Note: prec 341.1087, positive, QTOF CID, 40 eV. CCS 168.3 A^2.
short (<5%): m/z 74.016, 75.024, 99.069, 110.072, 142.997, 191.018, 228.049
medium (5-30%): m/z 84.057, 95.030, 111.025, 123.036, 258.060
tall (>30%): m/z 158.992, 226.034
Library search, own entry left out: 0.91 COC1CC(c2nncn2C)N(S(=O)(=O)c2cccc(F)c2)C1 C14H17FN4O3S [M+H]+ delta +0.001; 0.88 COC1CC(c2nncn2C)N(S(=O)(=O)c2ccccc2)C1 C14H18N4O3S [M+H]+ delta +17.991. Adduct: [M+H]+. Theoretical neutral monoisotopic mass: 340.1005. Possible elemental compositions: C9H12F4N8O2 (-1.5 ppm), C8H16F4N4O6 (+2.4 ppm), C14H17FN4O3S (+2.6 ppm), C17H19F2O3P (-7.5 ppm), C11H13FN8O4 (-8.7 ppm); 89 CHNOPSFCl formulas within 10 ppm. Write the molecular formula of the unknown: C14H17FN4O3S. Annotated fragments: 258.060 C11H13FNO3S+, 226.034 C10H9FNO2S+, 158.992 C6H4FO2S+, 95.030 C6H4F+, 84.057 C3H6N3+. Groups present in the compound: methoxy; sulfonamide; benzene ring; pyrrolidine; aryl fluoride. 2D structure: COC1CC(c2nncn2C)N(S(=O)(=O)c2ccccc2F)C1.
